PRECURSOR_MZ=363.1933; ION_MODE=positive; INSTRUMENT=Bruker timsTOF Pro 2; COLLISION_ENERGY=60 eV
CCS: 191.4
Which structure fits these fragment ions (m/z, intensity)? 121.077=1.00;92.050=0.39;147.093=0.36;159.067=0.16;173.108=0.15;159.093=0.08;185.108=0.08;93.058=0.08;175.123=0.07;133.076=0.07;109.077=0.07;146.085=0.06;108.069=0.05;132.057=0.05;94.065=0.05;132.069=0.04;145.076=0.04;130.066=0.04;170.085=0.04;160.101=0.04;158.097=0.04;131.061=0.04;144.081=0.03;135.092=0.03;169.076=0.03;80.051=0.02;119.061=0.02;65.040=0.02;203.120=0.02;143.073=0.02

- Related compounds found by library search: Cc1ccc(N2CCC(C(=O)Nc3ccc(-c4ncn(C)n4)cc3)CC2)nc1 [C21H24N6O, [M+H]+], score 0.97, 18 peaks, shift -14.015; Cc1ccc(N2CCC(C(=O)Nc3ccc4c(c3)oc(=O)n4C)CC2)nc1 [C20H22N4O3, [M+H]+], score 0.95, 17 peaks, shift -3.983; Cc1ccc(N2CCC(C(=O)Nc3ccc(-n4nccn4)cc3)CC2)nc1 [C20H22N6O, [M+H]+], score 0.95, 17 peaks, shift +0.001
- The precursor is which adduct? [M+H]+
- What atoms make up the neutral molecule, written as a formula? C20H22N6O
- Calculated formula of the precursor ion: C20H23N6O+
- Putative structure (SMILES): Cc1ccc(N2CCC(C(=O)Nc3ccc(-c4nnc[nH]4)cc3)CC2)nc1
